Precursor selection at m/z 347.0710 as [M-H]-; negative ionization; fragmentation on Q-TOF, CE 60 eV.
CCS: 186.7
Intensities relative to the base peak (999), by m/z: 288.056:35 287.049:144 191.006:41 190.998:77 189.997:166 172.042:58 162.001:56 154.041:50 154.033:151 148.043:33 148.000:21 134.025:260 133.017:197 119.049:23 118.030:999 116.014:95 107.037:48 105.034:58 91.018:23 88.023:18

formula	C16H16N2O5S
smiles	O=C(Nc1ccc(C(=O)O)c(OC)c1)c1cnc(C2CCCO2)s1
